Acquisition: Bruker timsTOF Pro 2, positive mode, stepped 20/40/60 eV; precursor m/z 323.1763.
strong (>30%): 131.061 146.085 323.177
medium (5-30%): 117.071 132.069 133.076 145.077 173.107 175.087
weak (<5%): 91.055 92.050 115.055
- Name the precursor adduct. [M+H]+
- Which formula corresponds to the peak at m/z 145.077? C9H9N2+
- Which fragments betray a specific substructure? 91.055 = benzyl/tropylium
- Composition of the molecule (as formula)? C20H22N2O2
- Notes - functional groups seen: alcohol; benzene ring; imidazole
- Which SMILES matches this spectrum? Cc1nc2ccccc2n1CC(O)COc1ccc2c(c1)CCC2
